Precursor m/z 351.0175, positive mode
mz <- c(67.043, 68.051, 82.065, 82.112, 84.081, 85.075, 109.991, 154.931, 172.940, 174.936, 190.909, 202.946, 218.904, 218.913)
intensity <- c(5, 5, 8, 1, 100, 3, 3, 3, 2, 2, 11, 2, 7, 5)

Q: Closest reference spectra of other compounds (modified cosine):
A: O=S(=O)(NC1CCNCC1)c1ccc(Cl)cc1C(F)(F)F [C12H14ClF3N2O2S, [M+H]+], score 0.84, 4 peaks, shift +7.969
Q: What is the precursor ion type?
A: [M+H]+
Q: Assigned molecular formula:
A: C12H16BrFN2O2S
Q: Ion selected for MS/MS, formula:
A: C12H17BrFN2O2S+
Q: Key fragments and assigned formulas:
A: 84.081 C5H10N+, 82.065 C5H8N+, 68.051 C4H6N+, 67.043 C4H5N+
Q: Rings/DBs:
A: 5
Q: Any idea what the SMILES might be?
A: CN(C1CCNCC1)S(=O)(=O)c1cc(F)ccc1Br
Q: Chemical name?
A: 2-bromo-5-fluoro-N-methyl-N-(piperidin-4-yl)benzene-1-sulfonamide
Q: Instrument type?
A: Bruker timsTOF Pro 2
Q: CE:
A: 60 eV
Q: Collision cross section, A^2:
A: 163.9
